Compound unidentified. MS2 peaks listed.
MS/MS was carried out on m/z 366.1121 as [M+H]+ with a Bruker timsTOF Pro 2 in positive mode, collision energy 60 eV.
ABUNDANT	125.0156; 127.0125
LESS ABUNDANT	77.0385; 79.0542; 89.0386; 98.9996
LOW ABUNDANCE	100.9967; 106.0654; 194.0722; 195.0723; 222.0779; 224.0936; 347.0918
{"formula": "C19H16ClN5O", "smiles": "OCc1cccc(Nc2ncnc3c2cnn3Cc2cccc(Cl)c2)c1", "name": "[3-({1-[(3-chlorophenyl)methyl]-1H-pyrazolo[3,4-d]pyrimidin-4-yl}amino)phenyl]methanol"}
